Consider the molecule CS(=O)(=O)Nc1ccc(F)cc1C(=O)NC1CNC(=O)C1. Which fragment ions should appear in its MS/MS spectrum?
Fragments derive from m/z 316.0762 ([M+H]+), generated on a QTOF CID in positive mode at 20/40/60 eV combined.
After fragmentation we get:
strong (>30%): 84.045 [C4H6NO+] 216.013 [C8H7FNO3S+]
medium (5-30%): 101.071 [C4H9N2O+] 109.032 110.040 [C6H5FN+] 122.040 [C7H5FN+] 123.047 137.027 138.035 [C7H5FNO+] 152.051 [C8H7FNO+] 154.054 233.039 [C8H10FN2O3S+] 316.077 [C12H15FN3O4S+]
weak (<5%): 110.017 150.035 [C8H5FNO+] 151.043
Ion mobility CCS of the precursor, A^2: 158.8
